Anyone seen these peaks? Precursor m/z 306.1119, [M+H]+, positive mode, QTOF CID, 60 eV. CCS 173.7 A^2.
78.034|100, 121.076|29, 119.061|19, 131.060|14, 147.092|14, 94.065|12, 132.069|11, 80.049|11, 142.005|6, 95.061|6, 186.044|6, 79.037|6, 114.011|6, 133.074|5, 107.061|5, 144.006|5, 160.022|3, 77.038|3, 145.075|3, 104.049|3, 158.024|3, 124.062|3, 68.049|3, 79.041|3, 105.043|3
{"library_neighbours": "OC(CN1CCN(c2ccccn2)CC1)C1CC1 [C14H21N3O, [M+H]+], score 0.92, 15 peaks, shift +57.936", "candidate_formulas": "C14H16ClN5O (+0.9 ppm), C8H18ClF2N5O3 (-6.6 ppm), C7H21ClN5O4P (+8.7 ppm); 50 CHNOPSFCl formulas within 10 ppm", "formula": "C14H16ClN5O", "fragments": "147.092 C9H11N2+, 131.060 C8H7N2+, 121.076 C7H9N2+, 119.061 C7H7N2+, 78.034 C5H4N+", "name": "4-chloro-2-methyl-5-[4-(pyridin-2-yl)piperazin-1-yl]-2,3-dihydropyridazin-3-one", "smiles": "Cn1ncc(N2CCN(c3ccccn3)CC2)c(Cl)c1=O"}
